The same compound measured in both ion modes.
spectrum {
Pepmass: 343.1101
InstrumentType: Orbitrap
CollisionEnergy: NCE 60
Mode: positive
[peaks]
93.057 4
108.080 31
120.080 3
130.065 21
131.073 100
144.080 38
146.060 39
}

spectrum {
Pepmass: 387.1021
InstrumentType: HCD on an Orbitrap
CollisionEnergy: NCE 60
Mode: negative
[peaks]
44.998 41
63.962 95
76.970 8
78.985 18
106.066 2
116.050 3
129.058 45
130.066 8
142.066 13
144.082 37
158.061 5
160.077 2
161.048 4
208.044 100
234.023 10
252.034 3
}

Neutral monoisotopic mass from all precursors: 342.1028 from 343.1101 as [M+H]+, 342.1039 from 387.1021 as [M+HCOO]-.
1. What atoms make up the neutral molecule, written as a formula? C18H18N2O3S
2. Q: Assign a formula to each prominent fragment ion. from the [M+HCOO]- precursor, 234.023 C11H8NO3S-; 208.044 C10H10NO2S-; 129.058 C9H7N-; 78.985 CH3O2S-; 63.962 O2S-
3. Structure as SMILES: Cc1ccc(NC(=O)CS(=O)(=O)c2cn(C)c3ccccc23)cc1
